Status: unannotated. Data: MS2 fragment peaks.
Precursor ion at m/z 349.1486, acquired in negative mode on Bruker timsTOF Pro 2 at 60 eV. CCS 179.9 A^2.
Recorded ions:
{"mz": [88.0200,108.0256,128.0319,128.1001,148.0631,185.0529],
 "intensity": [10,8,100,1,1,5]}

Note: [M-H]- assumed; M = 349.1486 + 1.0073 = 350.1559 Da.
Of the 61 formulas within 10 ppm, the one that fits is C17H20F2N4O2 (+1.3 ppm, RDBE 9).
Working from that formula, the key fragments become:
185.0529 C8H7F2N2O-, loss of C9H12N2O
128.0319 C6H4F2N-, loss of C11H15N3O2
108.0256 C6H3FN-, loss of C11H16FN3O2
Fragment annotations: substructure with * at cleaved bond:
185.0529 *NCC(=O)Nc1ccc(F)c(F)c1
128.0319 *Nc1ccc(F)c(F)c1
Spectrum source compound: Cc1nn(C)c(C)c1CCC(=O)NCC(=O)Nc1ccc(F)c(F)c1, C17H20F2N4O2.
